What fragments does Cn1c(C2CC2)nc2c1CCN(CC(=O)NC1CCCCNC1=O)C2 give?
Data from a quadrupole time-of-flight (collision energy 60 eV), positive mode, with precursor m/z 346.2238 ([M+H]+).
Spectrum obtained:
intense: m/z 84.081 [C5H10N+],134.085 [C8H10N2+],149.108 [C9H13N2+]
moderate: m/z 70.066 [C4H8N+],82.065 [C5H8N+],108.069 [C6H8N2+],113.108 [C6H13N2+],133.077 [C8H9N2+],141.103 [C7H13N2O+]
faint: m/z 80.050 [C5H6N+],84.045 [C4H6NO+],94.065 [C6H8N+],96.082 [C6H10N+],106.065 [C7H8N+],138.056 [C7H8NO2+],161.108 [C10H13N2+]
CCS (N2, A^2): 178.5
